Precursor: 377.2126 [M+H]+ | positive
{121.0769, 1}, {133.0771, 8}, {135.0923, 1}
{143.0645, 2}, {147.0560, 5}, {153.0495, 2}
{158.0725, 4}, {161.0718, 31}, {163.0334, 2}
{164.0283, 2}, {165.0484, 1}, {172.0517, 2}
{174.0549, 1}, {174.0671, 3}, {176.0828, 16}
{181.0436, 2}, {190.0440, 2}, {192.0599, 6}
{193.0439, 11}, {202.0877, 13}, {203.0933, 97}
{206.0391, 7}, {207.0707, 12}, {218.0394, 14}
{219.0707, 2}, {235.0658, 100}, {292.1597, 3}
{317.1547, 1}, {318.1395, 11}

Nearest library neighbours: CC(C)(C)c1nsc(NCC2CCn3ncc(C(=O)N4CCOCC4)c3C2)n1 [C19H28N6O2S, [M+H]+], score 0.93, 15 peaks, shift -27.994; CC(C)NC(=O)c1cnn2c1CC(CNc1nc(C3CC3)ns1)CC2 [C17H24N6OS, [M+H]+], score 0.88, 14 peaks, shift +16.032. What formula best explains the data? C18H28N6OS. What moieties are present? amide; pyrazole. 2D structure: CC(C)NC(=O)c1cnn2c1CC(CNc1nc(C(C)(C)C)ns1)CC2. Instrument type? Bruker timsTOF Pro 2. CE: 40 eV. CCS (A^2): 191.7.
